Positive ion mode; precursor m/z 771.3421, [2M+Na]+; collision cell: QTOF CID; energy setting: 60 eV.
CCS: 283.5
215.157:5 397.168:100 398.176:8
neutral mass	374.1776
formula	C19H26N4O2S
smiles	Cc1nc(S(=O)(=O)N2CCN(Cc3ccccc3C3CC3)CC2)cn1C
name	1-[(2-cyclopropylphenyl)methyl]-4-[(1,2-dimethyl-1H-imidazol-4-yl)sulfonyl]piperazine
